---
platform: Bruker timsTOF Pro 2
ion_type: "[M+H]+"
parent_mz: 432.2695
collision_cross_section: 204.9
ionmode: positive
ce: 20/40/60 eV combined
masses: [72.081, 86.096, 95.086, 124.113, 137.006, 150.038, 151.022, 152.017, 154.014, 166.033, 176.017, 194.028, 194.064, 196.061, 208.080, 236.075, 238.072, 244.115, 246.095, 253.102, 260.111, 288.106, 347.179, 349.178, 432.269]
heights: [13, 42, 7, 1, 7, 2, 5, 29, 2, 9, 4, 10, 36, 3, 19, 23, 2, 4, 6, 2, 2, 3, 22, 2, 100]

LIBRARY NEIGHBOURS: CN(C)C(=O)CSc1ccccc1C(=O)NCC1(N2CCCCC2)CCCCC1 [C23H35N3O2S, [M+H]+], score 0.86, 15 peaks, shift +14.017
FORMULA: C24H37N3O2S
FRAGMENTS: 194.064 C10H12NOS+; 152.017 C7H6NOS+; 86.096 C5H12N+
SMILES: C1CCN(C2(CNC(=O)c3ccccc3SCC(=O)NC(C)C)CCCCC2)CC1
NAME: N-{[1-(piperidin-1-yl)cyclohexyl]methyl}-2-({[(propan-2-yl)carbamoyl]methyl}sulfanyl)benzamide
